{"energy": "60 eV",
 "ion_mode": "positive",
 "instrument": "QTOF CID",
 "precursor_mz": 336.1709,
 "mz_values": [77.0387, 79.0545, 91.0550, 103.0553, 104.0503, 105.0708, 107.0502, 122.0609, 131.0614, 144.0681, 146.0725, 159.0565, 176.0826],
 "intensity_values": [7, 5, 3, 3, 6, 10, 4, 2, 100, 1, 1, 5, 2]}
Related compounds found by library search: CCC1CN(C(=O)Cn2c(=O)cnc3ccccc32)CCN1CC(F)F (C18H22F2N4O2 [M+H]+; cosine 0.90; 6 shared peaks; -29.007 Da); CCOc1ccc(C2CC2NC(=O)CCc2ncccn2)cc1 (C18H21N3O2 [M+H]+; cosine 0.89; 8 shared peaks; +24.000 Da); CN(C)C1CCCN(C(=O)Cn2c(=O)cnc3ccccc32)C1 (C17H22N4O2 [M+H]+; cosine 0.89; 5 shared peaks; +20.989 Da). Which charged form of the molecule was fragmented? [M+H]+. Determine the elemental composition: C20H21N3O2. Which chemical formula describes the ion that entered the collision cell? C20H22N3O2+. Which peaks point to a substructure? 91.0550 = benzyl/tropylium; 77.0387 = phenyl. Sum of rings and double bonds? 12. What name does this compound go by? N-[(2-cyclobutoxyphenyl)methyl]-2-{1H-pyrrolo[2,3-b]pyridin-3-yl}acetamide. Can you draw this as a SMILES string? O=C(Cc1c[nH]c2ncccc12)NCc1ccccc1OC1CCC1.
